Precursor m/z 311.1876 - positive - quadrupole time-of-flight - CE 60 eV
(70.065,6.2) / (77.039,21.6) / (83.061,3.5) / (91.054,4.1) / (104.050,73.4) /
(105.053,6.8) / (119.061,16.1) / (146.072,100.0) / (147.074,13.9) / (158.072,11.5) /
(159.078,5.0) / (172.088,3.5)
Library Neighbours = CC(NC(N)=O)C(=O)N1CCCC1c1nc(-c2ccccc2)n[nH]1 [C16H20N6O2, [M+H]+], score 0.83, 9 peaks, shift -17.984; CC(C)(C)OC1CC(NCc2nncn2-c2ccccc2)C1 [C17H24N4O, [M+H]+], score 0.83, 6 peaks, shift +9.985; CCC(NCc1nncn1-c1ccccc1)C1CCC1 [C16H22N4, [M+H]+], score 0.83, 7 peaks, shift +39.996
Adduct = [M+H]+
Candidate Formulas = C16H27N2O2P (-2.2 ppm), C18H22N4O (+3.1 ppm), C14H28ClFN2O2 (-6.5 ppm); 22 CHNOPSFCl formulas within 10 ppm
Formula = C18H22N4O
Fragments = 158.072 C9H8N3+, 146.072 C8H8N3+, 104.050 C7H6N+, 91.054 C7H7+, 77.039 C6H5+, 70.065 C4H8N+
Diagnostic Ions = 77.039 = phenyl
Rdbe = 10
Smiles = C1CC1C(C)N(C(=O)Cn1cnc(-c2ccccc2)n1)C1CC1
